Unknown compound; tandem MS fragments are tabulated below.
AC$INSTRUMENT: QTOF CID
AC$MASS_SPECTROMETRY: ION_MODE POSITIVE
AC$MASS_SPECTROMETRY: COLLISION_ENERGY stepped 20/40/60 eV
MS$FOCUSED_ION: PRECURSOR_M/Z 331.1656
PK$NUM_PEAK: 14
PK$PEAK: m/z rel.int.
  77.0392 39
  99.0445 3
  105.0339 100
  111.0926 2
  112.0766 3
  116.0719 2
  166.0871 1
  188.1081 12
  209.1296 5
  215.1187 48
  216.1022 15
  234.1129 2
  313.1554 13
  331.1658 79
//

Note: [M+H]+ assumed; M = 331.1656 - 1.0073 = 330.1583 Da.
A 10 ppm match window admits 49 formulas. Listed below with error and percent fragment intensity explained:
C18H22N2O4 +1.1 ppm, 100%
C12H23N6O3P +4.2 ppm, 100%
C11H19FN8O3 +5.8 ppm, 100%
Parsimony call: C18H22N2O4 (+1.1 ppm, RDBE 9) beats C12H23N6O3P, which covers the fragments equally but needs more heteroatom kinds.
Explained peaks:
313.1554 C18H21N2O3+, loss of water (H2O)
216.1022 C13H14NO2+, loss of C5H9NO2
215.1187 C13H15N2O+, loss of C5H8O3
105.0339 C7H5O+, loss of C11H18N2O3; benzoyl
77.0392 C6H5+, loss of C12H18N2O4; phenyl
Bond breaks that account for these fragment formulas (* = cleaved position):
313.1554 *C(=O)C1(CNC(=O)C2CCN(C(=O)c3ccccc3)CC2)CC1
216.1022 *C(=O)C1CCN(C(=O)c2ccccc2)CC1
105.0339 *C(=O)c1ccccc1
77.0392 *c1ccccc1
Result: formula C18H22N2O4, SMILES O=C(NCC1(C(=O)O)CC1)C1CCN(C(=O)c2ccccc2)CC1
